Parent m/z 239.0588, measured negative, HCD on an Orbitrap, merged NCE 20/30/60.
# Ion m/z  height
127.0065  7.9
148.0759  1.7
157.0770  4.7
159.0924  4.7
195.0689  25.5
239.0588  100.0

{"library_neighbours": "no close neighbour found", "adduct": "[M-H]-", "candidate_formulas": "C10H13N2O3P (-1.3 ppm), C6H14Cl2N6 (+1.6 ppm), C11H13ClN2O2 (-2.0 ppm); 8 CHNOPSFCl formulas within 5 ppm", "formula": "C11H13ClN2O2", "precursor_ion": "C11H12ClN2O2-", "groups": "carboxylic acid, pyridine, piperidine, aryl chloride", "smiles": "O=C(O)C1CCN(c2ccc(Cl)cn2)CC1", "name": "1-(5-chloropyridin-2-yl)piperidine-4-carboxylic acid"}
